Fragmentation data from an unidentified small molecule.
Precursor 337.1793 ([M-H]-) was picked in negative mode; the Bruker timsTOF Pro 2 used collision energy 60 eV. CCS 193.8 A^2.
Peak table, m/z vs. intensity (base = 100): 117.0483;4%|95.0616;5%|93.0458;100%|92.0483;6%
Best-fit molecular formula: C18H22N6O. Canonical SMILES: Cc1nc(CNC(=O)c2cnn(-c3ccccn3)c2C(C)C)[nH]c1C.
